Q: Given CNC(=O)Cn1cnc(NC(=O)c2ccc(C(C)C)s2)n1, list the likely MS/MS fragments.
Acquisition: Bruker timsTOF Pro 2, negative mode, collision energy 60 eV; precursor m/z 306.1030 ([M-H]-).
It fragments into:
{"moz": [125.044, 177.013, 109.016, 178.021, 193.043],
 "I": [100, 80, 70, 32, 10],
 "annotation": ["C7H9S-", "", "C3HN4O-", "", ""]}
Ion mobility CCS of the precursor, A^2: 178.2
